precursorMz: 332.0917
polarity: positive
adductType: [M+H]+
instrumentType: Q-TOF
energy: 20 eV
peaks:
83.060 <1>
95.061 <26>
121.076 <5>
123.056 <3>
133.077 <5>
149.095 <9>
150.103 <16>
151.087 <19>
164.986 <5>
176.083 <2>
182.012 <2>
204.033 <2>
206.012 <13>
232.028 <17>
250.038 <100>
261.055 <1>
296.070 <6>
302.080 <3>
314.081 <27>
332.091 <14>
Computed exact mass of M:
331.0836
Formula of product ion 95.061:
C5H7N2+
Formula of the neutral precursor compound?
C15H14ClN5O2
Functional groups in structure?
amide; nitrile; pyridine; pyrazole; aryl chloride
Structure, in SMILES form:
Cn1cc(C2OCCC2NC(=O)c2ncc(C#N)cc2Cl)cn1
Proper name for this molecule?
3-chloro-5-cyano-N-[(2R,3S)-2-(1-methyl-1H-pyrazol-4-yl)oxolan-3-yl]pyridine-2-carboxamide
